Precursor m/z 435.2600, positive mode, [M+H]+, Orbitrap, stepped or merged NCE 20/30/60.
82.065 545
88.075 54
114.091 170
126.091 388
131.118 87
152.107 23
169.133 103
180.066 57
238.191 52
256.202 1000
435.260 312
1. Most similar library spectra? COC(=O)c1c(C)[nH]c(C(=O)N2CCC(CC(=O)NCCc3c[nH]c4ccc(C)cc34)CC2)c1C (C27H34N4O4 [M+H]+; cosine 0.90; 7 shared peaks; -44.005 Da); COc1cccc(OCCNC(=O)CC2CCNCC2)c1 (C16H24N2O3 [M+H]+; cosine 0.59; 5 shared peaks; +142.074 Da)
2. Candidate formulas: C22H34N4O5 (-0.5 ppm), C13H36F2N10S2 (-1.5 ppm), C16H35N8O4P (+1.9 ppm), C24H44Cl2S (-3.1 ppm), C12H35FN10O4S (-4.7 ppm); 39 CHNOPSFCl formulas within 5 ppm
3. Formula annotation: C22H34N4O5
4. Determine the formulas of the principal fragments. 256.202 C13H26N3O2+, 169.133 C9H17N2O+, 126.091 C7H12NO+, 114.091 C6H12NO+, 82.065 C5H8N+
5. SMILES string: C1CN(CCNC(=O)CC2CCN(C(=O)c3[nH]c(C)c(C(=O)OC)c3C)CC2)CCO1
